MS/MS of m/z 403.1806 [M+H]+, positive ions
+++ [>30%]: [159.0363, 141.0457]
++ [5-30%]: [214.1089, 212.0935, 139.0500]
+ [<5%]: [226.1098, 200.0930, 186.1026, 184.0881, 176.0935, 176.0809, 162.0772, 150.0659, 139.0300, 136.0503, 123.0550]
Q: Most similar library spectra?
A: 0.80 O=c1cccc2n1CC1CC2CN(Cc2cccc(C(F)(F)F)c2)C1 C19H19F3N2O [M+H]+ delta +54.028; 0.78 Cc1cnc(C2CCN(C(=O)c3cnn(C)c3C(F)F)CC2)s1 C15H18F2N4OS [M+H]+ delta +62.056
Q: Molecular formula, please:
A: C18H20F2N8O
Q: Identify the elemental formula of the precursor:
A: C18H21F2N8O+
Q: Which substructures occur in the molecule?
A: amide, pyrrolidine, imidazole, pyrazole, pyrimidine
Q: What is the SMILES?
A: Cn1cc(C(=O)N2CC3CN(c4ncnc5c4ncn5C)CC3C2)c(C(F)F)n1
Q: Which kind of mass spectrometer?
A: Orbitrap ID-X
Q: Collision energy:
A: 60% (normalized)
